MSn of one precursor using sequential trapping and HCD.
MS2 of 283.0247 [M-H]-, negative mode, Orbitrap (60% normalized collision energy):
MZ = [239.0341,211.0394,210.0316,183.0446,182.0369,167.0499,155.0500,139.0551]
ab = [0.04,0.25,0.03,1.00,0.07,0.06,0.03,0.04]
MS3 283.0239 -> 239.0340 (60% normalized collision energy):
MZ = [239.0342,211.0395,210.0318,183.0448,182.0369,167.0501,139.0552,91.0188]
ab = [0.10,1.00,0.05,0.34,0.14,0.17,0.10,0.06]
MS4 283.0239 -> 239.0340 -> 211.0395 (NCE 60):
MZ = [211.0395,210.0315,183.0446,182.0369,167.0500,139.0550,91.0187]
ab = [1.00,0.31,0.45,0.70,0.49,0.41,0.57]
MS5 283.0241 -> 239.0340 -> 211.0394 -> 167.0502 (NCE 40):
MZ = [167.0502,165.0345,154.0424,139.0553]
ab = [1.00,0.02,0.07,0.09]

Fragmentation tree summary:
C15H7O6- -(CO2)-> C14H7O4- -(CO)-> C13H7O3- -(CO2)-> C12H7O-
1. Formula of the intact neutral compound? C15H8O6
2. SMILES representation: O=C(O)c1cc(O)c2c(c1)C(=O)c1cccc(O)c1C2=O
3. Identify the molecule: Rhein
4. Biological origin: Rheum palmatum, Rheum australe, Hemerocallis fulva and others
